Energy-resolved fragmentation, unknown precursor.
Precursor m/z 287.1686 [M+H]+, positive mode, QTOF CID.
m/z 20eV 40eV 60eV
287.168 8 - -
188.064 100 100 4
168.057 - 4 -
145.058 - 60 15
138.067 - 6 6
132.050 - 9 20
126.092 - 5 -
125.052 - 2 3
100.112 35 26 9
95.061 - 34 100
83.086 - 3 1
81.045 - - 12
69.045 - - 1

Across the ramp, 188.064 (C7H8F2N3O+) is the base peak at the low end and 95.061 (C5H7N2+) at the high end.
{"formula": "C13H20F2N4O", "smiles": "CC1CCN(C(=O)NCCc2nccn2C(F)F)CC1"}
